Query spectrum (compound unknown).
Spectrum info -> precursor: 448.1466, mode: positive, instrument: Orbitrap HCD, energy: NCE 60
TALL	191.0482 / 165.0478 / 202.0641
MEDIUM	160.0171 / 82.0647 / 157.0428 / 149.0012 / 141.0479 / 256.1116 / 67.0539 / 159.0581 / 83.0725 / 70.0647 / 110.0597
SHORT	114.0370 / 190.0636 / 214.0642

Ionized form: [M+H]+. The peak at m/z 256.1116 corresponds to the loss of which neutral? C9H8N2OS. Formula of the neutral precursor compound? C20H25N5O3S2. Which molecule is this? N-(6-METHYL-1,3-BENZOTHIAZOL-2-YL)-1-{[1-(PROPAN-2-YL)-1H-IMIDAZOL-4-YL]SULFONYL}PIPERIDINE-4-CARBOXAMIDE. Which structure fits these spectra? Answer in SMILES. s1c(NC(=O)C2CCN(S(=O)(=O)c3cn(C(C)C)cn3)CC2)nc2ccc(C)cc12.
